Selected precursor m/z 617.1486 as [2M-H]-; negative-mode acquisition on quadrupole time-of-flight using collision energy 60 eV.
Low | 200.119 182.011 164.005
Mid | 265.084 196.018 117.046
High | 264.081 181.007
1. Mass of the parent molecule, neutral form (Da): 309.0783
2. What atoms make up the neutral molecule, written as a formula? C13H15N3O4S
3. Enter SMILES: Cc1ncc(S(=O)(=O)N2CC(C)C(C(=O)O)C2)cc1C#N
